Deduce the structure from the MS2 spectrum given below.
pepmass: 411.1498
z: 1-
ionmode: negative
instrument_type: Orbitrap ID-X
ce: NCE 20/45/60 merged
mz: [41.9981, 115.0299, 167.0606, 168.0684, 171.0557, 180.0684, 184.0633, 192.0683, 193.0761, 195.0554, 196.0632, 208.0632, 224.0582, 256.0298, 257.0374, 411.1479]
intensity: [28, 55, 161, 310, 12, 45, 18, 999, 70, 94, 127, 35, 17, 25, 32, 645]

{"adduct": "[M-H]-", "formula": "C21H24N4O3S", "class": "Organoheterocyclic compounds > Benzimidazoles > Phenylbenzimidazoles", "smiles": "CN(CC(=O)NC1CCCC1)S(=O)(=O)c1ccc2nc(-c3ccccc3)[nH]c2c1", "name": "N-CYCLOPENTYL-2-(N-METHYL2-PHENYL-1H-1,3-BENZODIAZOLE-5-SULFONAMIDO)ACETAMIDE"}
